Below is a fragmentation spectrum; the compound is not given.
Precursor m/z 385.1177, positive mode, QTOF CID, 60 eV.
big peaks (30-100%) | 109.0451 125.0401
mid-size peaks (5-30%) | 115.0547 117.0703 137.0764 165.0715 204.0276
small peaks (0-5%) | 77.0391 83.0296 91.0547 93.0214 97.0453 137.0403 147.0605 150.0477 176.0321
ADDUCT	[M+H]+
FORMULA	C18H16F4N2O3
SMILES	C(=O)(NC1CCCOc2ccc(F)cc21)c1ccc(OCC(F)(F)F)nc1
